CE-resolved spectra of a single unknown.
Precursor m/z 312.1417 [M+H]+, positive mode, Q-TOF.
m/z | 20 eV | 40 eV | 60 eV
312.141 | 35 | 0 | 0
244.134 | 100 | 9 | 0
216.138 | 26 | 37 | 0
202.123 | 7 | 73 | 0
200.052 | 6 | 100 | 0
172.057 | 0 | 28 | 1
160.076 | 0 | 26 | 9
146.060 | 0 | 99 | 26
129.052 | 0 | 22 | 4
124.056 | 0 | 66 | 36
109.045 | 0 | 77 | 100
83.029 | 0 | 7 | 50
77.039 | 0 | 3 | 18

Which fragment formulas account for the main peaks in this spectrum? 216.138 C14H18NO+; 200.052 C9H8F2NO2+; 172.057 C8H8F2NO+; 146.060 C9H8NO+; 129.052 C7H7F2+; 124.056 C7H7FN+; 109.045 C7H6F+; 77.039 C6H5+
Top-ranked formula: C16H19F2NO3
Structure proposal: O=C1CC(CC)(CC)C(=O)N1c1cccc(OC(F)F)c1C
